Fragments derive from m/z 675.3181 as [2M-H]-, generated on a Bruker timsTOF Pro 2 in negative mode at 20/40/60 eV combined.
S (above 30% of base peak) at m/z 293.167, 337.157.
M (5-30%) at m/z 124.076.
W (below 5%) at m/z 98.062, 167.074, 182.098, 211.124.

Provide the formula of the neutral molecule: C20H22N2O3. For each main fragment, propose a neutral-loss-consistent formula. 337.157 C20H21N2O3-; 293.167 C19H21N2O-; 124.076 C7H10NO-. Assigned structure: C1CCC1(C(=O)O)C(=O)N1CCC(c2ccnc3ccccc23)CC1.
